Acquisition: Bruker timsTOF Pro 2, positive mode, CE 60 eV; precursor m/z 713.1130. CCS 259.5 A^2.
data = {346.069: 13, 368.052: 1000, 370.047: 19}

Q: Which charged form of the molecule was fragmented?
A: [2M+Na]+
Q: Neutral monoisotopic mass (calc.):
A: 345.0617
Q: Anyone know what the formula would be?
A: C13H16FN3O3S2
